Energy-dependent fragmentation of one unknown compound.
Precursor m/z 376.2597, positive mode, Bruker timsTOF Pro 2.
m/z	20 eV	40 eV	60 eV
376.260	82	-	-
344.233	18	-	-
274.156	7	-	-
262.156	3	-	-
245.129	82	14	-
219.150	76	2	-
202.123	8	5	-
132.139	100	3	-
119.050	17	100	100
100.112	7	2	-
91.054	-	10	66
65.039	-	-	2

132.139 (C7H18NO+) dominates at low energy and 119.050 (C8H7O+) at high energy.
1. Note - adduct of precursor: [M+H]+
2. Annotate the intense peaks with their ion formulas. 344.233 C20H30N3O2+, 245.129 C14H17N2O2+, 219.150 C13H19N2O+, 132.139 C7H18NO+, 119.050 C8H7O+, 91.054 C7H7+
3. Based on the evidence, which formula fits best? C21H33N3O3
4. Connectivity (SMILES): COC(CNC(=O)NC1CCN(C(=O)c2ccc(C)cc2)CC1)C(C)(C)C
5. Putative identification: 3-(2-methoxy-3,3-dimethylbutyl)-1-[1-(4-methylbenzoyl)piperidin-4-yl]urea
